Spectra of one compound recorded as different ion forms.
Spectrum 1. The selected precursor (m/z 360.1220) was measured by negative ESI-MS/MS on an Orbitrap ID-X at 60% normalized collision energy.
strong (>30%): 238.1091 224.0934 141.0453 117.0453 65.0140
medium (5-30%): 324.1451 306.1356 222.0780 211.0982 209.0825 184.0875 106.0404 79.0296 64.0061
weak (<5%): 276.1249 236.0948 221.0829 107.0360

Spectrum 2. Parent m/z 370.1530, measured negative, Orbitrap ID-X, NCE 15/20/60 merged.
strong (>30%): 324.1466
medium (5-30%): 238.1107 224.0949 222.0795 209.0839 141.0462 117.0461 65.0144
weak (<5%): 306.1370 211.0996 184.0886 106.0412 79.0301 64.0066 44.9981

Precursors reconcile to 325.1526 from 360.1220 as [M+Cl]-; 325.1548 from 370.1530 as [M+HCOO]-.
1. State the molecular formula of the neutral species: C17H19N5O2
2. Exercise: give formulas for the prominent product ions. from the [M+HCOO]- precursor, 324.1466 C17H18N5O2-, 238.1107 C13H12N5-, 224.0949 C12H10N5-, 222.0795 C12H8N5-, 209.0839 C12H9N4-
3. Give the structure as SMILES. Cc1nc(NCC2(O)CCOC2)c2cnn(-c3ccccc3)c2n1
